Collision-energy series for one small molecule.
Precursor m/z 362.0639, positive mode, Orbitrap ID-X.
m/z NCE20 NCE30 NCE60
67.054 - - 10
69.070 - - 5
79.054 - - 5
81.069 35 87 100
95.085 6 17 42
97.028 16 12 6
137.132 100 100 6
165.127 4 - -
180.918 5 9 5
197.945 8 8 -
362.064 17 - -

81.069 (C6H9+) becomes the base peak at high energy, while 137.132 (C10H17+) holds that role at low energy.
ADDUCT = [M+H]+
FORMULA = C15H20ClNO3S2
SMILES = O=C(NS(=O)(=O)c1sccc1Cl)C1CCC2CCCCC2C1
